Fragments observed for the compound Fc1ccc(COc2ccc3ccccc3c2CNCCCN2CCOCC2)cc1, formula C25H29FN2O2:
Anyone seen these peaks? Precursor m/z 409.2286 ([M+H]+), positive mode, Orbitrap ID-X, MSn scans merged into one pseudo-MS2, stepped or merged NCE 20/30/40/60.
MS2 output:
- 57.0134 = 20
- 59.0291 = 7
- 63.0228 = 10
- 83.0290 = 47
- 89.0384 = 4 = C7H5+
- 91.0541 = 4 = C7H7+
- 109.0446 = 100 = C7H6F+
- 245.0961 = 5 = C18H13O+
- 246.0839 = 15 = C18H11F+
- 247.0918 = 16 = C18H12F+
- 265.1023 = 65 = C18H14FO+
- 409.2293 = 5 = C25H30FN2O2+
